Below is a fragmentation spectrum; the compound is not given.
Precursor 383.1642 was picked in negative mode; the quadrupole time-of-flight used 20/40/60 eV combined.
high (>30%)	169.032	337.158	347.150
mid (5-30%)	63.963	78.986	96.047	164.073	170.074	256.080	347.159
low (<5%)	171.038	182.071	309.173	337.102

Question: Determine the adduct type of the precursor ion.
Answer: [M+HCOO]-
Question: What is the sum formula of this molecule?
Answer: C17H26N2O3S
Question: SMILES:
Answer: CC1(C)CCCN1CCNC(=O)Cc1ccccc1S(C)(=O)=O
